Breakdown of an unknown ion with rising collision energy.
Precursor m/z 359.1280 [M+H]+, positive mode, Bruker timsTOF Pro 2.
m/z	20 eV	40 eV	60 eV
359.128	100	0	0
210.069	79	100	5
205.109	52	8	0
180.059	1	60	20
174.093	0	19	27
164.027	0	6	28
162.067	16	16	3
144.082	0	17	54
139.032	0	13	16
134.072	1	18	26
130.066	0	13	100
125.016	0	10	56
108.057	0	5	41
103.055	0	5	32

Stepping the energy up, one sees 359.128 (C18H20ClN4O2+) lose its lead to 130.066 (C9H8N+).
{"fragments": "210.069 C11H13ClNO+; 205.109 C10H13N4O+; 180.059 C10H11ClN+; 174.093 C11H12NO+; 164.027 C9H7ClN+; 144.082 C10H10N+; 139.032 C8H8Cl+; 130.066 C9H8N+", "formula": "C18H19ClN4O2", "smiles": "Cn1cc(-c2cc(CN3CCOC(c4ccccc4Cl)C3)on2)cn1"}
